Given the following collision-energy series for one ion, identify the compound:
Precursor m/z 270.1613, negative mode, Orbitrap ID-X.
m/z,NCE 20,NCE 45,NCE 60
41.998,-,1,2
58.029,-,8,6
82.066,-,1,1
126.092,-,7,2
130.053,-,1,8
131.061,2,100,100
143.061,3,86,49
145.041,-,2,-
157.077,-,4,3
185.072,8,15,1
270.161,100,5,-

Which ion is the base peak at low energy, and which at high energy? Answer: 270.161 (C16H20N3O-) and 131.061 (C8H7N2-), respectively.
- Determine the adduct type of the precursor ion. [M-H]-
- Formula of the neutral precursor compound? C16H21N3O
- Annotation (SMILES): C1CCC(NC(=O)CCCc2nc3ccccc3[nH]2)C1
